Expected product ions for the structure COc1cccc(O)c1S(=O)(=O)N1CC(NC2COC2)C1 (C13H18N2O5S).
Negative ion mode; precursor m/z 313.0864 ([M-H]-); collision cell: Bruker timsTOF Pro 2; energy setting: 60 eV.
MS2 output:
**STRONG, over 30%** 108.0224 [C6H4O2-] / 121.0302 [C7H5O2-]
**MEDIUM, 5 to 30%** 93.0348 [C6H5O-] / 92.0271 [C6H4O-] / 123.0453 [C7H7O2-] / 124.0164 / 80.0274 [C5H4O-]
**WEAK, up to 5%** 80.0301
Ion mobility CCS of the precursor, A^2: 168.1
